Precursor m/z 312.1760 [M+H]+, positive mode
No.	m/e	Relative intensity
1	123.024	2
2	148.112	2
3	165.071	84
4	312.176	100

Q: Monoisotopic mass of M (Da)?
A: 311.1685
Q: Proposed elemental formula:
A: C20H22FNO
Q: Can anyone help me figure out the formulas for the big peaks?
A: 165.071 C10H10FO+
Q: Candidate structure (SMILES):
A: c12ccccc1CCN(CCCC(=O)c1ccc(F)cc1)CC2
Q: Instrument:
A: Orbitrap ID-X
Q: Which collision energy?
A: NCE 20
